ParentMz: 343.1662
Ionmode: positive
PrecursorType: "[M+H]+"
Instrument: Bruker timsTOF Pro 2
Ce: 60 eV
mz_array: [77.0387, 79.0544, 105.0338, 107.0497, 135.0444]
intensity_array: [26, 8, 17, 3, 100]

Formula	C19H22N2O4
Groups	urea, benzene ring
Smiles	CCOc1cccc(CNC(=O)N(C)Cc2ccc3c(c2)OCO3)c1
